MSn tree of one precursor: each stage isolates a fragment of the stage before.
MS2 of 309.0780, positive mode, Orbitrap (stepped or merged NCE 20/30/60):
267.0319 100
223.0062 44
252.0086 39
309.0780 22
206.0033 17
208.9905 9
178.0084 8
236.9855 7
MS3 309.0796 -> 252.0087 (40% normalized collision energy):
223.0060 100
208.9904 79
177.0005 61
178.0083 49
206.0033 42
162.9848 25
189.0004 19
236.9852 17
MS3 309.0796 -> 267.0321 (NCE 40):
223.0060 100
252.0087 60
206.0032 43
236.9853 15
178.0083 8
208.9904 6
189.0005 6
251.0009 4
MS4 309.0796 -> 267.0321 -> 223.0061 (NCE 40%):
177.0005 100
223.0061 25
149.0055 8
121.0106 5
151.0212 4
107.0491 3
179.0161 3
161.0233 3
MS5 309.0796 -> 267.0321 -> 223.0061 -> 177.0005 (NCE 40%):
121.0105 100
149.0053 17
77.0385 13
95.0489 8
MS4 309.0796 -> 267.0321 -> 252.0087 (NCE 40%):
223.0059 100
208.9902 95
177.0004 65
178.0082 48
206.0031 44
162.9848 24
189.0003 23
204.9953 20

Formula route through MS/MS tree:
C15H17O5S+ -(C4H9)-> C11H8O5S+
C15H17O5S+ -(C3H6)-> C12H11O5S+ -(C2H4O)-> C10H7O4S+ -(CH2O2)-> C9H5O2S+
C15H17O5S+ -(C3H6)-> C12H11O5S+ -(CH3)-> C11H8O5S+
ADDUCT	[M+H]+
FORMULA	C15H16O5S
CLASS	Isothiochromenes
SMILES	COc1ccc2cc(C(=O)OC(C)C)sc(=O)c2c1OC
